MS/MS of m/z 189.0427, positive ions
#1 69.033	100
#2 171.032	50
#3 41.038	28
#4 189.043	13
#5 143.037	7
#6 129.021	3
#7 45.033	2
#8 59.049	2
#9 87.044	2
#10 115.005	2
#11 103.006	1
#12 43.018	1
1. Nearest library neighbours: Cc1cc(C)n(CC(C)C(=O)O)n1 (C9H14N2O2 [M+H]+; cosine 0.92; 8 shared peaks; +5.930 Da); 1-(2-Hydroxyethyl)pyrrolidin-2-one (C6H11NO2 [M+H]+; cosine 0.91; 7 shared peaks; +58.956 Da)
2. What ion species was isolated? [M+H]+
3. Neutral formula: C7H9ClN2O2
4. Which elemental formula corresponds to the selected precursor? C7H10ClN2O2+
5. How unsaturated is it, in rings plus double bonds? 4
6. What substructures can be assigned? carboxylic acid; pyrazole; aryl chloride
7. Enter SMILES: CC(Cn1cc(Cl)cn1)C(=O)O
8. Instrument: Orbitrap ID-X
9. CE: stepped or merged NCE 20/30/60
